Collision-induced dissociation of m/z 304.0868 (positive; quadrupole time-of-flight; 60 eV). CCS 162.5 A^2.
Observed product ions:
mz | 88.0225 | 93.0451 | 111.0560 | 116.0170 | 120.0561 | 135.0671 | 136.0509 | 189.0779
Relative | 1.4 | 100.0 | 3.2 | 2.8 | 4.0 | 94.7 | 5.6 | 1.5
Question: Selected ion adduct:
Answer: [M+H]+
Question: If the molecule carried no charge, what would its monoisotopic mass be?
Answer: 303.0790
Question: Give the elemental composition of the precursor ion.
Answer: C13H14N5O2S+
Question: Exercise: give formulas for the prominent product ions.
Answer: 135.0671 C6H7N4+; 93.0451 C5H5N2+
Question: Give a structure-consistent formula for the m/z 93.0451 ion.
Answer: C5H5N2+
Question: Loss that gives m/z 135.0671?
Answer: C7H7NO2S
Question: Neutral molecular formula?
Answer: C13H13N5O2S
Question: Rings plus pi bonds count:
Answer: 10
Question: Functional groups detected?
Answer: thiazole; pyrimidine
Question: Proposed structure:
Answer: Cc1cnc(-c2noc(CCn3c(C)csc3=O)n2)nc1
